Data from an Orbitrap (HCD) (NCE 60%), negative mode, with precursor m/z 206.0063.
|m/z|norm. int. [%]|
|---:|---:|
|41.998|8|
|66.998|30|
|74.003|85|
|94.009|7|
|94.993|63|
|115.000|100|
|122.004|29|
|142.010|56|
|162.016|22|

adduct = [M-H]-
formula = C7H4F3NO3
smiles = O=c1[nH]cc(C(F)(F)F)cc1C(=O)O
